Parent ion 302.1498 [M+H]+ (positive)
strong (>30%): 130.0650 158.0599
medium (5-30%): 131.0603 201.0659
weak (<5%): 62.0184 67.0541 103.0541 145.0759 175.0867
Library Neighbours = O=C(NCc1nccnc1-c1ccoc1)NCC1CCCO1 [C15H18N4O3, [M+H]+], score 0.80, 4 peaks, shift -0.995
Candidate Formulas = C16H19N3O3 (-0.4 ppm), C10H20N7O2P (+3.0 ppm), C10H25Cl2N5O (-3.6 ppm); 15 CHNOPSFCl formulas within 5 ppm
Formula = C16H19N3O3
Precursor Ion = C16H20N3O3+
Groups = urea; pyridine; furan
Smiles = O=C(NCc1cccnc1-c1ccco1)NC1CCOCC1
Instrument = Orbitrap ID-X
Collision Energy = NCE 60
